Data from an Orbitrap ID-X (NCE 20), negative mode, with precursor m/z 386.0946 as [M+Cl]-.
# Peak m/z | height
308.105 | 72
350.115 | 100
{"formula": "C16H21N3O4S", "smiles": "CCNS(=O)(=O)c1cc(-c2c(CC)noc2NC(C)=O)ccc1C", "name": "N-{3-ETHYL-4-[3-(ETHYLSULFAMOYL)-4-METHYLPHENYL]-1,2-OXAZOL-5-YL}ACETAMIDE"}
